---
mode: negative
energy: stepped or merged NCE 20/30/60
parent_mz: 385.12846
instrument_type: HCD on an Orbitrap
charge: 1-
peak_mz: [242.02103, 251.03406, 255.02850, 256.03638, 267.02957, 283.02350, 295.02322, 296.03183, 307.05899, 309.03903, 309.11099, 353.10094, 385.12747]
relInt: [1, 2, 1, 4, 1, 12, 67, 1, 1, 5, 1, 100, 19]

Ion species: [M-H]-
Formula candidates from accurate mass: C13H26N2O9S (-0.4 ppm), C21H22O7 (-2.1 ppm), C11H23ClF4N4O4 (+3.5 ppm), C16H26Cl2F2N2O2 (+4.7 ppm), C13H14F4N10 (+4.7 ppm); 68 CHNOPSFCl formulas within 5 ppm
Formula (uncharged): C21H22O7
Main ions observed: 353.10094 C20H17O6-, 309.03903 C17H9O6-, 295.02322 C16H7O6-, 283.02350 C15H7O6-, 256.03638 C14H8O5-
Compound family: Anthracenes / Anthraquinones
Assign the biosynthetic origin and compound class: Polyketides / Polycyclic aromatic polyketides
Molecular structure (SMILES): CCCCCC(OC)c1c(O)cc2c(c1O)C(=O)c1c(O)cc(O)cc1C2=O
Any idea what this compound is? 1,3,6,8-Tetrahydroxy-2-[(1S)-1-methoxyhexyl]anthracene-9,10-dione
Source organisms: Aspergillus versicolor
